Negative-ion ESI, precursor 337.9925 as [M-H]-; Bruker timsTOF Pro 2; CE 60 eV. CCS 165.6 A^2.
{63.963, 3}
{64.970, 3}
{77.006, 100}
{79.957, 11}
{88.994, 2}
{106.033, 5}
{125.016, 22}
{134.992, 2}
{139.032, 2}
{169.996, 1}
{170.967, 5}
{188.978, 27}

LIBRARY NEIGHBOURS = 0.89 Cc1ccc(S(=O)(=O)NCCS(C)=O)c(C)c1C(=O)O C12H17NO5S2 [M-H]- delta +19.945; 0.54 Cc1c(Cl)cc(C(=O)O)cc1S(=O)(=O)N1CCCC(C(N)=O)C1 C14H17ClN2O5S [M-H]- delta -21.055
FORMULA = C11H14ClNO5S2
SMILES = Cc1c(C(=O)O)cc(Cl)cc1S(=O)(=O)NCC[S+](C)[O-]
